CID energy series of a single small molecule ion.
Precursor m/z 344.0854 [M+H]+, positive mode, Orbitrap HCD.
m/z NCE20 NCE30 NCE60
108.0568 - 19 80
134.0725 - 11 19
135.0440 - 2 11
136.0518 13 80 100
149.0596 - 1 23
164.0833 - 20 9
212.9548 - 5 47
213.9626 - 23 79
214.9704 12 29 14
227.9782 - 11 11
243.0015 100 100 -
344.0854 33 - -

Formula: C15H22BrNO3
Smiles: O1CCCC1CNCc1cc(Br)cc(OC)c1OCC
